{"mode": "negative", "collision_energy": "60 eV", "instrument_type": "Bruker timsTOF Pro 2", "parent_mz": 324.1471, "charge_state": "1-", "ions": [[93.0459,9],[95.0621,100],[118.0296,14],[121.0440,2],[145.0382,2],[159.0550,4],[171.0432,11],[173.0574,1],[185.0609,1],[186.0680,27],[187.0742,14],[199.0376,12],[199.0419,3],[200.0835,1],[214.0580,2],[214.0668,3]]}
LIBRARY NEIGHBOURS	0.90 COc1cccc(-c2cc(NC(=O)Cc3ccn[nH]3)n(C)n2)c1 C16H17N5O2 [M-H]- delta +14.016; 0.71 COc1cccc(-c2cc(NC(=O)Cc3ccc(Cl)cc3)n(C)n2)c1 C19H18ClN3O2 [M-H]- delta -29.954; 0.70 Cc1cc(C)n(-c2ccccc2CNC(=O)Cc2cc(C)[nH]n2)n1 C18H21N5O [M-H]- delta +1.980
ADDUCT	[M-H]-
CANDIDATE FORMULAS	C17H19N5O2 (+1.5 ppm), C13H27NO6S (-4.7 ppm), C10H24FN7S2 (+7.7 ppm), C15H18F3N5 (+9.1 ppm), C14H29ClNO3P (-9.2 ppm); 31 CHNOPSFCl formulas within 10 ppm
FORMULA	C17H19N5O2
SMILES	COc1cccc(-c2cc(NC(=O)Cc3cc(C)[nH]n3)n(C)n2)c1
